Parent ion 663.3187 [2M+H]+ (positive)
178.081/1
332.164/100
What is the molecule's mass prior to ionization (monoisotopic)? 331.1557
Molecular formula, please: C15H18FN7O
Elemental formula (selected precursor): C30H37F2N14O2+
Instrument: Bruker timsTOF Pro 2
Collision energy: 20 eV
CCS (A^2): 279.5
